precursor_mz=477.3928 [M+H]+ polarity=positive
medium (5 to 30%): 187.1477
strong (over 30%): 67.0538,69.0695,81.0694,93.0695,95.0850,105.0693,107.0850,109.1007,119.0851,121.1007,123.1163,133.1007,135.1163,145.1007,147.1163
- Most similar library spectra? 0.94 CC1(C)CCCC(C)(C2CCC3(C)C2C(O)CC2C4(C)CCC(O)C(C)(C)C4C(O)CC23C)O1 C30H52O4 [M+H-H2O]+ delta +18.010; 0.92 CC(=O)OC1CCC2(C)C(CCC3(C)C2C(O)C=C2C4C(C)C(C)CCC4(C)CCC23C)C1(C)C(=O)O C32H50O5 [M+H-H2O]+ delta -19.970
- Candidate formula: C30H52O4
- Can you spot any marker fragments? 69.0695 = prenyl cation
- What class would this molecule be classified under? Lipids and lipid-like molecules > Prenol lipids > Triterpenoids
- Pathway/superclass/class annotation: Terpenoids; Triterpenoids; Dammarane and Protostane triterpenoids
- Propose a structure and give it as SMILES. CC(C)=CCCC(C)(O)C1CCC2(C)C1C(O)CC1C3(C)CCC(O)C(C)(C)C3C(O)CC12C
- Any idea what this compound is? Protopanaxatriol
- Found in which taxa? Panax ginseng
- Instrument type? Orbitrap ID-X
- Energy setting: NCE 60
